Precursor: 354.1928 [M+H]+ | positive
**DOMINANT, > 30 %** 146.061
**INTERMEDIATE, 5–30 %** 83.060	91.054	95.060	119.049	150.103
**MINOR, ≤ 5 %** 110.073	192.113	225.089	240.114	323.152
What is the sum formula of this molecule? C19H23N5O2. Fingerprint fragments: 91.054 = benzyl/tropylium. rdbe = 11. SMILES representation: COc1ccc(CNC2CCC(=O)N(C)C2c2nccn2C)cc1C#N. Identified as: 2-methoxy-5-({[(2R,3R)-1-methyl-2-(1-methyl-1H-imidazol-2-yl)-6-oxopiperidin-3-yl]amino}methyl)benzonitrile. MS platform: Bruker timsTOF Pro 2. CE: 40 eV. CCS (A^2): 182.3.
